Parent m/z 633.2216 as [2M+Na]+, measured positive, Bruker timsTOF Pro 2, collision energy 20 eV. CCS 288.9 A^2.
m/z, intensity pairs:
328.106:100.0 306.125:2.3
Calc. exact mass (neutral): 305.1164. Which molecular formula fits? C18H15N3O2.
